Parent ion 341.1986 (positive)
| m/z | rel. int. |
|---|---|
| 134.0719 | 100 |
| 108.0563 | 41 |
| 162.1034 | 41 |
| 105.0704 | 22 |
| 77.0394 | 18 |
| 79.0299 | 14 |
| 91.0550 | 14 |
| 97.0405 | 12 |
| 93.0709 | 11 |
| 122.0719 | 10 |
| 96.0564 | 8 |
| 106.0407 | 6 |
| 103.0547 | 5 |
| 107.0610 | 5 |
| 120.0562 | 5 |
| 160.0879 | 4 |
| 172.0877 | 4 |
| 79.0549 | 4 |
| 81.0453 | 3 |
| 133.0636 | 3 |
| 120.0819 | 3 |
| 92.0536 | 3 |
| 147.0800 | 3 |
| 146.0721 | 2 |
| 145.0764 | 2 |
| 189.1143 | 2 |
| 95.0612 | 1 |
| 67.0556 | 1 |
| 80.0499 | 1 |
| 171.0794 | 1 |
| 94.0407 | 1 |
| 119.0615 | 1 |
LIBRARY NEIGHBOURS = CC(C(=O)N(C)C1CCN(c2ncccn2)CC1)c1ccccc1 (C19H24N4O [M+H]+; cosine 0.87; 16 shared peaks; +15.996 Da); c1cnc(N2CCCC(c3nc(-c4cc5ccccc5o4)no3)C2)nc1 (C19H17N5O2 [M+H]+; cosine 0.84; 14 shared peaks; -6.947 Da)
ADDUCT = [M+H]+
FORMULA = C19H24N4O2
PRECURSOR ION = C19H25N4O2+
FRAGMENTS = 162.1034 C9H12N3+; 134.0719 C7H8N3+; 108.0563 C5H6N3+; 105.0704 C8H9+; 77.0394 C6H5+
GROUPS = amide; methoxy; benzene ring; piperidine; pyrimidine
SMILES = COCc1ccccc1CNC(=O)C1CCCN(c2ncccn2)C1
INSTRUMENT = Bruker timsTOF Pro 2
COLLISION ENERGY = 60 eV
